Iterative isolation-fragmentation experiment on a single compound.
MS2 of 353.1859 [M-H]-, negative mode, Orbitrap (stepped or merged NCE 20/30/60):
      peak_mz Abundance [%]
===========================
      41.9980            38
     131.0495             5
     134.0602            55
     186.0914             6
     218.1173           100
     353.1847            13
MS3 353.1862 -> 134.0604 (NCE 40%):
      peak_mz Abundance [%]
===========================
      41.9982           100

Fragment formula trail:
C21H25N2O3- -(C13H17NO2)-> C8H8NO-
FORMULA: C21H26N2O3
SMILES: COCCCNC(=O)C(Cc1ccccc1)NC(=O)c1ccc(C)cc1
